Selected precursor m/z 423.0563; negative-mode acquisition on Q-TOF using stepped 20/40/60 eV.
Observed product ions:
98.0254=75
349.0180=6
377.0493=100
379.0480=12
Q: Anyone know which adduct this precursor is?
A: [M+HCOO]-
Q: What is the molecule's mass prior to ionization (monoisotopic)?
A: 378.0579
Q: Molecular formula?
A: C17H19BrN2O3
Q: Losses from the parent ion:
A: CH2O2 (formic acid from the adduct) to 377.0493
Q: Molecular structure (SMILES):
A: O=C(CCN1C(=O)CCC1=O)NC1(c2cccc(Br)c2)CCC1
Q: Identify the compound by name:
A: N-[1-(3-bromophenyl)cyclobutyl]-3-(2,5-dioxopyrrolidin-1-yl)propanamide
